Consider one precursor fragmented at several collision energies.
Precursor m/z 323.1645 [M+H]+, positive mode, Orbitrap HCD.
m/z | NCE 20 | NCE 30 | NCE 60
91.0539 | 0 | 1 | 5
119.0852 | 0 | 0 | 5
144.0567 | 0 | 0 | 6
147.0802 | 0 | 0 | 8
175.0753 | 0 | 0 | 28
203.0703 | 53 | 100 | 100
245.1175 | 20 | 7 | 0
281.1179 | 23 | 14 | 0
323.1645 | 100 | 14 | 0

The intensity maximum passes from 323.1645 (C21H23O3+) at low energy to 203.0703 (C12H11O3+) at high energy.
Q: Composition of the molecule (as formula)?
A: C21H22O3
Q: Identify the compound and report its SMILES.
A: Cc1c(Cc2ccccc2)c(=O)oc2c(C)c(OC(C)C)ccc12
